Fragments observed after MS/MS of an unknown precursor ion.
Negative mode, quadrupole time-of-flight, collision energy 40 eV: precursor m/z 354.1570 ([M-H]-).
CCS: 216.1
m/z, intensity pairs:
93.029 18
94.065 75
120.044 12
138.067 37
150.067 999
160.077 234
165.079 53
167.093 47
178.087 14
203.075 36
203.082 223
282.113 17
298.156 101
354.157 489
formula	C18H21N5O3
smiles	CN1C(=O)CCc2cc(C(=O)N3CCCCC3c3nc(=O)[nH][nH]3)ccc21
